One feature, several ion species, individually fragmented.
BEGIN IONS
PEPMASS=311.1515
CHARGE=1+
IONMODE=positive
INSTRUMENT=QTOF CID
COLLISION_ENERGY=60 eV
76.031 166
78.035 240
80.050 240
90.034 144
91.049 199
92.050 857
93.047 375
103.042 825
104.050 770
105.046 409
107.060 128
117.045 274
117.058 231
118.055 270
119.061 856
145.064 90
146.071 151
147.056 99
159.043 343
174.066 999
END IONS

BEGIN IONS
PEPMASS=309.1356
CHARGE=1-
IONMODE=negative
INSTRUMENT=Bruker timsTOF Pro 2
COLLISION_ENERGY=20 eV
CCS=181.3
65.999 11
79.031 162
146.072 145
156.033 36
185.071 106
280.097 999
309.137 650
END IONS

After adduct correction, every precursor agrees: 310.1442 from 311.1515 as [M+H]+; 310.1429 from 309.1356 as [M-H]-.
- Write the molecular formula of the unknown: C17H18N4O2
- Annotate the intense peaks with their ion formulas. from the [M-H]- precursor, 280.097 C15H12N4O2-; 185.071 C11H9N2O-; 156.033 C9H4N2O-; 146.072 C8H8N3-; 79.031 C4H3N2-
- Structure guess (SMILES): CCOc1ccc(NC(=O)c2cnn(C)c2-n2cccc2)cc1
